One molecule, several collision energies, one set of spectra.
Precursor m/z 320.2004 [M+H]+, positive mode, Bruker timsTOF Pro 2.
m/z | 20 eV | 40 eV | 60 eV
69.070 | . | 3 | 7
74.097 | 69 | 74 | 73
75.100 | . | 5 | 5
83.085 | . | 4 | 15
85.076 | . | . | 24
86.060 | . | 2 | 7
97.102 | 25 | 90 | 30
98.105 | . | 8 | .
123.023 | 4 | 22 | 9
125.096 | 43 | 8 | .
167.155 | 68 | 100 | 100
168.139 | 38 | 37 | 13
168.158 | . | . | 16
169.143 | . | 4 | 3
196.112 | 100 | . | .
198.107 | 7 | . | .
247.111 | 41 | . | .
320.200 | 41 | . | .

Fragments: 247.111 C10H19N2O3S+; 168.139 C10H18NO+; 167.155 C10H19N2+; 125.096 C8H13O+; 97.102 C7H13+; 85.076 C4H9N2+; 83.085 C6H11+; 74.097 C4H12N+
Formula: C14H29N3O3S
Smiles: CCN(CC)S(=O)(=O)NCCNC(=O)CC1CCCCC1
